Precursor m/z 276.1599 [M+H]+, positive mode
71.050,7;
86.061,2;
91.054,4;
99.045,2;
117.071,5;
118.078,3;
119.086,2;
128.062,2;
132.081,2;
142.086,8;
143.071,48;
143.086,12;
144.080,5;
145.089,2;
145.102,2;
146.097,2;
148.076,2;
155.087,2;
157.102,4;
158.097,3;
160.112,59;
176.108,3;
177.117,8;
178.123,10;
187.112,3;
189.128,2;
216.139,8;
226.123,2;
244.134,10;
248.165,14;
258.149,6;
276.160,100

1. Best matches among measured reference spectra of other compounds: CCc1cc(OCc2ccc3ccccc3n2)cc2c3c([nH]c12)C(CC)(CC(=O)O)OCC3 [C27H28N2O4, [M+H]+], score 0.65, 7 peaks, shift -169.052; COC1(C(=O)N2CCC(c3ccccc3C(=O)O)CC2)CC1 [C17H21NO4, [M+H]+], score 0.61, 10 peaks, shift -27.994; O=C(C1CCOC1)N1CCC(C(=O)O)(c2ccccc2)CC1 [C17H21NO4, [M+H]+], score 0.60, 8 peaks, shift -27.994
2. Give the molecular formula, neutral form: C16H21NO3
3. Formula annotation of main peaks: 248.165 C15H22NO2+; 178.123 C11H16NO+; 160.112 C11H14N+; 143.086 C11H11+; 143.071 C7H11O3+
4. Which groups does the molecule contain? amide; methoxy; benzene ring; morpholine
5. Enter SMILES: COC1(C(=O)N2CCOC(C)(c3ccccc3)C2)CC1
6. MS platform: Bruker timsTOF Pro 2
7. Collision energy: 20 eV
8. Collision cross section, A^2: 160.0
